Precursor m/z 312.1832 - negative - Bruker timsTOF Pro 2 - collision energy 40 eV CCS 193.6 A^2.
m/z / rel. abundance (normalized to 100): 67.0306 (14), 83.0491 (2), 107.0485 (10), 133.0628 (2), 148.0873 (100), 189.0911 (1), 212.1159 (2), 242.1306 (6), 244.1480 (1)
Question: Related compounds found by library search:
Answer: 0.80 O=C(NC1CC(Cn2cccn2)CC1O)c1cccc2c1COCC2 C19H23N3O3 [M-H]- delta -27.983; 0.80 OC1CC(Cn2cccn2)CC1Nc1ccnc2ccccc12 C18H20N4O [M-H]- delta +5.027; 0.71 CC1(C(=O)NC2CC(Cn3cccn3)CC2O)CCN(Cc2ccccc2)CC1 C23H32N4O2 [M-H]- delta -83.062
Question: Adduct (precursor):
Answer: [M-H]-
Question: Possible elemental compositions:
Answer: C17H23N5O (+0.7 ppm), C12H23F4N5 (+4.8 ppm), C14H29F2NO2S (+5.7 ppm), C11H28ClN5O3 (+7.7 ppm), C12H29FN3O3P (-8.2 ppm); 18 CHNOPSFCl formulas within 10 ppm
Question: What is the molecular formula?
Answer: C17H23N5O
Question: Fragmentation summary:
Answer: 148.0873 C8H10N3-; 67.0306 C3H3N2-
Question: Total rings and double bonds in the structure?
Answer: 9
Question: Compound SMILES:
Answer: OC1CC(Cn2cccn2)CC1Nc1cc(CC2CC2)ncn1
